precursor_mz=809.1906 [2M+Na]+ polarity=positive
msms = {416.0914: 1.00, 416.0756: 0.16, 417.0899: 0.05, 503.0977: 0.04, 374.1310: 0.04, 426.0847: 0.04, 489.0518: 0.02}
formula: C17H19N3O6S
precursor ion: C34H38N6NaO12S2+
instrument: Bruker timsTOF Pro 2
collision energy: 20 eV
